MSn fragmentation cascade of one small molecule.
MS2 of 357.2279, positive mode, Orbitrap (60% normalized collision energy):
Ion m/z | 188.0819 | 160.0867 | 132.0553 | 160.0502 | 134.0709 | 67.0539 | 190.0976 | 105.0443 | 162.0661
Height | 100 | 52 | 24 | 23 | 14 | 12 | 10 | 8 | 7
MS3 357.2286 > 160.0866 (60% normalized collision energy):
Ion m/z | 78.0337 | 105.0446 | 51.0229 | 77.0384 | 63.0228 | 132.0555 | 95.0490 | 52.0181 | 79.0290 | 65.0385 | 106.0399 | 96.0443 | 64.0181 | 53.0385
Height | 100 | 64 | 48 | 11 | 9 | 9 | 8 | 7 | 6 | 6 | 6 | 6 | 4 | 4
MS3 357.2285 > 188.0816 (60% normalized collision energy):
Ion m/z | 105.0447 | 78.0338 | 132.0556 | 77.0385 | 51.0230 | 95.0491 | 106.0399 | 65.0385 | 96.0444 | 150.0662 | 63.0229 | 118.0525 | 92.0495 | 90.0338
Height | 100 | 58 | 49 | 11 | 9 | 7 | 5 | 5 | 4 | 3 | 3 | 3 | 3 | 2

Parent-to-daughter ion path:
C20H29N4O2+ -(C11H19NO2)-> C9H10N3+
C20H29N4O2+ -(C10H19NO)-> C10H10N3O+
State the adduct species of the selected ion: [M+H]+. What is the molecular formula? C20H28N4O2. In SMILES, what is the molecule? n1c(C)c(C(=O)NC2CCC3(CCOCC3)CC2)cc2cnn(CC)c12.
